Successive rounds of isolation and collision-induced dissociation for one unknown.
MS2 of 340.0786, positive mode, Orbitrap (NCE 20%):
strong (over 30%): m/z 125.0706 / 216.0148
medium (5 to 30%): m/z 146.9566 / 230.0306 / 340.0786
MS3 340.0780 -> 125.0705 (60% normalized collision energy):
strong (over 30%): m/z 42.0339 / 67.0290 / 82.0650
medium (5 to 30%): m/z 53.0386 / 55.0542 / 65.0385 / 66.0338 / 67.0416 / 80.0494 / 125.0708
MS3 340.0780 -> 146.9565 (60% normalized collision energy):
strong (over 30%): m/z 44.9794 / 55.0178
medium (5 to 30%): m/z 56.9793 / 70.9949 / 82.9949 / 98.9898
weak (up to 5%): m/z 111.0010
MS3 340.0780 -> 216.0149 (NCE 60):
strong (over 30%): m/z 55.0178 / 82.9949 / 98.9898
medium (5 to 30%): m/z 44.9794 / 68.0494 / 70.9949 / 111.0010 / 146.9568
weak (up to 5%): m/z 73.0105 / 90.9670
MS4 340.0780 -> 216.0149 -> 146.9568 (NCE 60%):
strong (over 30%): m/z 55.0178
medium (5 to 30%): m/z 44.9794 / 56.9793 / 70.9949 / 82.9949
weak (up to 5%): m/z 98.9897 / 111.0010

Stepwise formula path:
C14H18N3O3S2+ -(C8H9NO2S2)-> C6H9N2O+
C14H18N3O3S2+ -(C10H15N3O)-> C4H3O2S2+
C14H18N3O3S2+ -(C6H8N2O)-> C8H10NO2S2+ -(C4H7N)-> C4H3O2S2+
Adduct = [M+H]+
Formula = C14H17N3O3S2
Smiles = Cc1cc(C)nc(OC2CCN(S(=O)(=O)c3cccs3)C2)n1
